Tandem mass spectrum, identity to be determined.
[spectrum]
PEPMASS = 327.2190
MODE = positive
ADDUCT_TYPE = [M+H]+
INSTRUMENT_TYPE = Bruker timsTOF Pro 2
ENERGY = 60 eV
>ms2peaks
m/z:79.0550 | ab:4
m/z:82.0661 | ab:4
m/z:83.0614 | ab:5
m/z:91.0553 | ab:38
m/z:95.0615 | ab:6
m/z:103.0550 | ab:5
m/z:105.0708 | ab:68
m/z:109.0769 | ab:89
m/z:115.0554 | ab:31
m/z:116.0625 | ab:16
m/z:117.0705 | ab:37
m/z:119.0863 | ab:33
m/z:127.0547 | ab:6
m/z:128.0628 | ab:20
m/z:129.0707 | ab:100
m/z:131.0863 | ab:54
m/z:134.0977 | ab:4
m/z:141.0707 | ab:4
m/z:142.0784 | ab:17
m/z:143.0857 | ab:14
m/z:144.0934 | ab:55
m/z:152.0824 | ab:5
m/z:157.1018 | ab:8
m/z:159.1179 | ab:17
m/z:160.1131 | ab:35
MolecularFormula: C19H26N4O
Propose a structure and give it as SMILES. CC(C)c1cccc2c1CCN(C(=O)NCCc1ccnn1C)C2
